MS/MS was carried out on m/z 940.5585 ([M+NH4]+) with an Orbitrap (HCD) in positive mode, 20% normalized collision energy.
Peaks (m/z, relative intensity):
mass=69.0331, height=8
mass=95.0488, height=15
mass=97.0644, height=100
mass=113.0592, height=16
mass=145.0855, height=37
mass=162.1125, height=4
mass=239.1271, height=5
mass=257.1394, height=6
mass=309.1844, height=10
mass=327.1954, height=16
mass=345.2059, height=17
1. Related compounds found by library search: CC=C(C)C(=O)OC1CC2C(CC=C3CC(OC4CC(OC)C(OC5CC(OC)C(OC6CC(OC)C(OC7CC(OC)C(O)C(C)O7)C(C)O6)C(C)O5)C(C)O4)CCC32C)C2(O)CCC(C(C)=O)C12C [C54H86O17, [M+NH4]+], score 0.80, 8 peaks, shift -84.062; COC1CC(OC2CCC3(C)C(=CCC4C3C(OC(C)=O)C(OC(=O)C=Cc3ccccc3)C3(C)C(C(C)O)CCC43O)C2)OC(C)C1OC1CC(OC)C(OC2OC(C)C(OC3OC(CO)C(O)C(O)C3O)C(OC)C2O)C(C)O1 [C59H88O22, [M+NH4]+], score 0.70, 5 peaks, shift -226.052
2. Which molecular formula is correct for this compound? C49H78O16
3. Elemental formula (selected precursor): C49H82NO16+
4. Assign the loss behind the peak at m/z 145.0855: C42H69NO13
5. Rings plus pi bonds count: 11
6. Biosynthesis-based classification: Terpenoids; Steroids; Pregnane steroids
7. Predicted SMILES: COC1CC(OC2C(C)OC(OC3C(C)OC(OC4CCC5(C)C(=CCC6(O)C5CC(OC(=O)C=C(C)C(C)C)C5(C)C(O)(C(C)=O)CCC65O)C4)CC3OC)CC2OC)OC(C)C1O
8. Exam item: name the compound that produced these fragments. Qingyangshengenin B
9. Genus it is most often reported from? Cynanchum
